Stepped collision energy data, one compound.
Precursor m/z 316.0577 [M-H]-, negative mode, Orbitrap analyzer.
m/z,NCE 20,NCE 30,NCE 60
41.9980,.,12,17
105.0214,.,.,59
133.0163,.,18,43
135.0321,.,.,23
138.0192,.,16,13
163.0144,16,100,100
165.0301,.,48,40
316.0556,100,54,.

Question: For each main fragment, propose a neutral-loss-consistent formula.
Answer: 165.0301 C7H5N2O3-; 163.0144 C7H3N2O3-; 138.0192 C6H4NO3-; 135.0321 C7H5NO2-; 133.0163 C7H3NO2-; 105.0214 C6H3NO-; 41.9980 CNO-
Question: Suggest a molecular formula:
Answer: C14H11N3O6
Question: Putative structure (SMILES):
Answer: O=C(NN=Cc1ccc(O)c([N+](=O)[O-])c1)c1cc(O)cc(O)c1
Question: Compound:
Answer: Neuraminidase-IN-1
